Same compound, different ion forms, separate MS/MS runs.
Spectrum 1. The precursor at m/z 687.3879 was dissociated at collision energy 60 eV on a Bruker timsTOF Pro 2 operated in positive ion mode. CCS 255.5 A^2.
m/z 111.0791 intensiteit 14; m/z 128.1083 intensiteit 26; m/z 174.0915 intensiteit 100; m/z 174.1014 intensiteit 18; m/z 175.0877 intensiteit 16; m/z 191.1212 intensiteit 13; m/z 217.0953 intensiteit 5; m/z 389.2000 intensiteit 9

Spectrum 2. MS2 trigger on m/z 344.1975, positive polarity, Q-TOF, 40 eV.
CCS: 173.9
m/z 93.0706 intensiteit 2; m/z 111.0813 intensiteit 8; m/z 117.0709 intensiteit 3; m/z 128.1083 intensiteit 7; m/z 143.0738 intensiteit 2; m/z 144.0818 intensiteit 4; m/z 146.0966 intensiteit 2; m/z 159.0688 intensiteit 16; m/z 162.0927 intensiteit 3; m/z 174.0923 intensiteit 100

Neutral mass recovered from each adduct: 343.1903 from 687.3879 as [2M+H]+; 343.1902 from 344.1975 as [M+H]+.
{"formula": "C19H25N3O3", "fragments": "from the [2M+H]+ precursor, 175.0877 C10H11N2O+; 174.1014 C10H12N3+; 174.0915 C11H12NO+; 128.1083 C7H14NO+; 111.0791 C7H11O+", "smiles": "COc1cccc2[nH]cc(CCNC(=O)NC3CC4OCCCC34)c12", "name": "1-[2-(4-methoxy-1H-indol-3-yl)ethyl]-3-{2-oxabicyclo[4.2.0]octan-7-yl}urea"}
